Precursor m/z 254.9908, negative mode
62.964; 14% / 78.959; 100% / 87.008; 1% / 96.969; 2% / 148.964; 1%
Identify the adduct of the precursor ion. [M-H]-. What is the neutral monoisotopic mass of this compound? 255.9984. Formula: C6H9O9P. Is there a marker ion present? 78.959 = metaphosphate. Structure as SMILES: O=C1OC(C(O)CO)C(O)=C1OP(=O)(O)O. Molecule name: L-Ascorbic acid 2-phosphate. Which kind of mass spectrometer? Orbitrap ID-X. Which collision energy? NCE 60%.
